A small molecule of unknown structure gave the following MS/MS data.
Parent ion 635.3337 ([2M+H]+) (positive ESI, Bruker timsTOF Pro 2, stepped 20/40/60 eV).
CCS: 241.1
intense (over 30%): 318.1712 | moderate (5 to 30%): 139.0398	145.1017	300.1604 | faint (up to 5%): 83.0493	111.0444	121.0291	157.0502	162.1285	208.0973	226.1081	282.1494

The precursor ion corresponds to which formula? C36H47N2O8+. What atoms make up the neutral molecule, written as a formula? C18H23NO4. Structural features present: amide, alcohol, benzene ring, pyrrolidine. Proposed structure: Cc1ccccc1C1CCCN1C(=O)C1=CC(O)C(O)C(O)C1. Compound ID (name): (1R,2S,3R)-5-[2-(2-methylphenyl)pyrrolidine-1-carbonyl]cyclohex-4-ene-1,2,3-triol.
